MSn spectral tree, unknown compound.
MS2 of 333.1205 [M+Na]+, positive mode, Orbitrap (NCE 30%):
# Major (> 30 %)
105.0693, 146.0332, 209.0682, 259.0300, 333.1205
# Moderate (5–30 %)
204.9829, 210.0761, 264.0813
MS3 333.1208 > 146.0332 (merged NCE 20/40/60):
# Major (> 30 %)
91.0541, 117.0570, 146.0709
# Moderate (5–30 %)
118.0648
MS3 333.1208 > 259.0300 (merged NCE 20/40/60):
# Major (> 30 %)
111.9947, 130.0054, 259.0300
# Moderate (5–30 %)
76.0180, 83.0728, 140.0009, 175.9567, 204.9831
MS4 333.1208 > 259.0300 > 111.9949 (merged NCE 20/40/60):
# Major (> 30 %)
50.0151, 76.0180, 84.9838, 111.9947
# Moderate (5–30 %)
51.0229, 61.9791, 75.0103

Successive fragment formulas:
C18H18N2NaO3+ -(C11H11N2O)-> C7H7NaO2+
Question: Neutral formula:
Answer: C18H18N2O3
Question: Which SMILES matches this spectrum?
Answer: COc1ccccc1OCC#CCNC(=O)Nc1ccccc1
